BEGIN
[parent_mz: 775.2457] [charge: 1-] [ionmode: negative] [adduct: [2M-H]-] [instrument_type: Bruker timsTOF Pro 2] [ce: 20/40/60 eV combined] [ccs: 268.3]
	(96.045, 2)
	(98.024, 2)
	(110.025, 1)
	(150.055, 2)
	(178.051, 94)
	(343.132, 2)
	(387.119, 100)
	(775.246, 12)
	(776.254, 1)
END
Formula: C19H20N2O7
Rdbe: 11
Groups: carboxylic acid; amide; lactam; methoxy; benzene ring; furan
Smiles: COc1ccc(N2CC(C(=O)NCc3ccc(C(=O)O)o3)CC2=O)cc1OC
